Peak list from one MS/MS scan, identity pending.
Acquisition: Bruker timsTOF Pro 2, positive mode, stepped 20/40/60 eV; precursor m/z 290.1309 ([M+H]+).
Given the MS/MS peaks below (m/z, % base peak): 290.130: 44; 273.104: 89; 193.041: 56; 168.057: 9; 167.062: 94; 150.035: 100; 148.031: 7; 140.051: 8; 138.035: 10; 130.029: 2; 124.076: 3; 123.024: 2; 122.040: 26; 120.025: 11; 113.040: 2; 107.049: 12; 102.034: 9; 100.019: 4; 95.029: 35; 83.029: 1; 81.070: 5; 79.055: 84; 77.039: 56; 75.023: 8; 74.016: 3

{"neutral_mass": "289.1227", "precursor_ion": "C15H17FN3O2+", "fragments": "273.104 C15H14FN2O2+, 167.062 C8H8FN2O+, 150.035 C8H5FNO+, 79.055 C6H7+, 77.039 C6H5+", "neutral_losses": "H3N (ammonia) to 273.104", "diagnostic_ions": "77.039 = phenyl", "formula": "C15H16FN3O2", "rdbe": "9", "groups": "amide, primary amine, benzene ring, aryl fluoride", "smiles": "NC1CC(C(=O)NCc2noc3ccc(F)cc23)C2CC12"}
